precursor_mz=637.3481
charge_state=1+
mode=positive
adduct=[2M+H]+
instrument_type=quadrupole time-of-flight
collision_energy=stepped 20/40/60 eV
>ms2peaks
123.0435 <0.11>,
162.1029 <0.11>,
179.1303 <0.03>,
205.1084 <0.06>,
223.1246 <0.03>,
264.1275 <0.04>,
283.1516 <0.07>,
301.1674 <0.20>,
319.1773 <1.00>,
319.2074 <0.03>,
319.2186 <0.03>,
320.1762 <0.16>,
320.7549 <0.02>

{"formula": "C16H22N4O3", "precursor_ion": "C32H45N8O6+", "smiles": "Cc1cc(C)c(C(=O)NCC2CC(c3nncn3C)CC2O)o1"}
